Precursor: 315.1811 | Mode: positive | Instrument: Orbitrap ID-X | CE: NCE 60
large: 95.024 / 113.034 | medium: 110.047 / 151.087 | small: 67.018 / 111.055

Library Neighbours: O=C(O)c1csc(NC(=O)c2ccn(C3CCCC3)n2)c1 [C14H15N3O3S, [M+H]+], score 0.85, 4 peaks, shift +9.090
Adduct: [M+H]+
Neutral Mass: 314.1743
Candidate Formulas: C13H27FO7 (-0.8 ppm), C17H22N4O2 (-1.4 ppm), C8H24FN8O2P (-1.8 ppm), C16H26O6 (+2.8 ppm), C14H28F2O3S (+3.5 ppm); 16 CHNOPSFCl formulas within 5 ppm
Formula: C17H22N4O2
Smiles: CCC(CC)n1nccc1C(=O)N1CC(C)Oc2ncccc21
